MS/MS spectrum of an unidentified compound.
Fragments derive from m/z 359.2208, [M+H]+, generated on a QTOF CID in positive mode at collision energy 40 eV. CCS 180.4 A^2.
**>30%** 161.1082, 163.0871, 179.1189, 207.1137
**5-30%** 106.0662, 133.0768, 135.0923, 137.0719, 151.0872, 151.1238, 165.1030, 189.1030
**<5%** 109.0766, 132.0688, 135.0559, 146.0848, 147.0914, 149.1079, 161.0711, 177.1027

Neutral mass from [M+H]+: 359.2208 - 1.0073 = 358.2135 Da.
Note: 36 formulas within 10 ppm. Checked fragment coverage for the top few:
C16H31N4O3P +0.4 ppm, 94%
C15H27FN6O3 +1.8 ppm, 94%
C15H30N6O2S -4.4 ppm, 94%
C18H26N6O2 +5.0 ppm, 99%
C20H27FN4O -9.4 ppm, 86%
C18H26N6O2 explains the most fragment signal, so it is taken as the formula (+5.0 ppm, 9 rings plus double bonds).
Annotated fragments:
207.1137 C11H15N2O2+, loss of C7H12N4
179.1189 C10H15N2O+, loss of C8H12N4O
163.0871 C9H11N2O+, loss of C9H16N4O
161.1082 C10H13N2+, loss of C8H14N4O2
151.1238 C9H15N2+, loss of C9H12N4O2
Everything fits CCn1cc(C(=O)N2CCCC(n3ccnn3)C2)c(C2CCOCC2)n1, a C18H26N6O2 molecule.
